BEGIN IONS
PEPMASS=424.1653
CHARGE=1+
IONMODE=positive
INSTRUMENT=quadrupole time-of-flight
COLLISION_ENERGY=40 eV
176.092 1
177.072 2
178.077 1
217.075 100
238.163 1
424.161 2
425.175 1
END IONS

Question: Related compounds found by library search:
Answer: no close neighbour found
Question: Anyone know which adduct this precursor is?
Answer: [M+Na]+
Question: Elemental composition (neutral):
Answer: C21H24FN3O4
Question: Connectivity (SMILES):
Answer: CCCc1c(C(=O)Nc2ccc(F)c(N3CCCC3=O)c2)[nH]c(C)c1C(=O)OC
